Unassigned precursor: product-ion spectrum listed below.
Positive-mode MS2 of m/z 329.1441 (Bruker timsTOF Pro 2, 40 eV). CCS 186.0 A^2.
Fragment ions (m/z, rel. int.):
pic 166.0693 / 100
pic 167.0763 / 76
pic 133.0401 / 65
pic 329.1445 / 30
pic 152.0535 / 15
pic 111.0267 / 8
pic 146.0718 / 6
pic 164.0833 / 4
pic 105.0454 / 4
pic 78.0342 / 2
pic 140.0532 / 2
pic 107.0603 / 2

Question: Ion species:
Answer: [M+H]+
Question: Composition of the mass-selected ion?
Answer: C17H21N4OS+
Question: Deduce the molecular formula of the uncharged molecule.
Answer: C17H20N4OS
Question: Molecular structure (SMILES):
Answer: CCc1nc2c(s1)C(N(C)C(=O)c1cc(C#N)cn1C)CCC2
Question: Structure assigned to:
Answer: 4-cyano-N-(2-ethyl-4,5,6,7-tetrahydro-1,3-benzothiazol-7-yl)-N,1-dimethyl-1H-pyrrole-2-carboxamide
